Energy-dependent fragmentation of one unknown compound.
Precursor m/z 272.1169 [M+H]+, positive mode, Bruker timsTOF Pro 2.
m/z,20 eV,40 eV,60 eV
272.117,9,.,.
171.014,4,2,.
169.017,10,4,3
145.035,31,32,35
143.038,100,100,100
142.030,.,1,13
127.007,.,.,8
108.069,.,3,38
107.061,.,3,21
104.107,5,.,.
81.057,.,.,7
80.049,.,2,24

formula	C12H18ClN3O2
smiles	Cc1nccc(NC(=O)NC(CO)C(C)C)c1Cl
